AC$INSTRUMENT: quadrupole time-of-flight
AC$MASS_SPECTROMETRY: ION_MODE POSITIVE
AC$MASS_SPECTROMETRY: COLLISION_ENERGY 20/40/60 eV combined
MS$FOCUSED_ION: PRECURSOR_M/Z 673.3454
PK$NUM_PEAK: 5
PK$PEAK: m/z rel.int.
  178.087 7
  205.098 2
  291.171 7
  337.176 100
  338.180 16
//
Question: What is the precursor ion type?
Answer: [2M+H]+
Question: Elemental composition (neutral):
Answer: C17H24N2O5
Question: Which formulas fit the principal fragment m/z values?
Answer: 337.176 C17H25N2O5+; 291.171 C16H23N2O3+; 178.087 C10H12NO2+
Question: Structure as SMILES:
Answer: CC(C)Cc1cc(C(=O)NC(C(=O)O)C2CCCOC2)cc(O)n1
Question: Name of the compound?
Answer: 2-{[2-hydroxy-6-(2-methylpropyl)pyridin-4-yl]formamido}-2-(oxan-3-yl)acetic acid
